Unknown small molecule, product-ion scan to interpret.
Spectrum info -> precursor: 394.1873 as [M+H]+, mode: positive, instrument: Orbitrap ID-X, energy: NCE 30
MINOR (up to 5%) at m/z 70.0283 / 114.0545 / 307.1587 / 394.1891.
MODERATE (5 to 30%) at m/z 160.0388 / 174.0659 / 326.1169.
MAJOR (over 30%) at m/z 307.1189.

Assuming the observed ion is [M+H]+, M is 394.1873 - 1.0073 = 393.1800 Da.
5 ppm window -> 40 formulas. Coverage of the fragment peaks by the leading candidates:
C21H23N5O3 -0.2 ppm, 95%
C21H31NO2S2 +1.0 ppm, 83%
C16H24ClN9O +2.0 ppm, 92%
C15H24N9O2P +2.5 ppm, 95%
C16H32ClN5S2 +3.2 ppm, 92%
Tie-break: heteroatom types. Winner C21H23N5O3 (-0.2 ppm, RDBE 13); runner-up C15H24N9O2P needs more element kinds.
Product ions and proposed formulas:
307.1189 C17H15N4O2+, loss of morpholine (C4H9NO)
174.0659 C9H8N3O+, loss of C12H16N2O2
160.0388 C9H6NO2+, loss of C12H18N4O
114.0545 C5H8NO2+, loss of C16H16N4O
This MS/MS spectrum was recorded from Cc1c(NC(=O)c2cnc3c(c2)c(C)nn3C)cccc1C(=O)N1CCOCC1, which has the formula C21H23N5O3.
